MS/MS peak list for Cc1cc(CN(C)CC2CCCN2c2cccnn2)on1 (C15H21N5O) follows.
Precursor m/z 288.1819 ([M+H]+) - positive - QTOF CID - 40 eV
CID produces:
mz[108.0560] = 0.07 <C5H6N3+>
mz[120.0559] = 0.13 <C6H6N3+>
mz[134.0716] = 0.09 <C7H8N3+>
mz[162.1030] = 1.00 <C9H12N3+>
